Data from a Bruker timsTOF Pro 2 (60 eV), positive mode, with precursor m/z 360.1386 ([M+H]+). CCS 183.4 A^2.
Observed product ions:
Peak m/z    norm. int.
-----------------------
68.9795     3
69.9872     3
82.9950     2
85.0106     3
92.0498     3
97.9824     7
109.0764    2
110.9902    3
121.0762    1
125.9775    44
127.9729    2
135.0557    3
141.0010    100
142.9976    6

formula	C18H21N3O3S
groups	amide, methoxy, pyridine, piperidine, thiophene
smiles	COc1ccsc1C(=O)N1CCCC(C(=O)Nc2ccc(C)cn2)C1
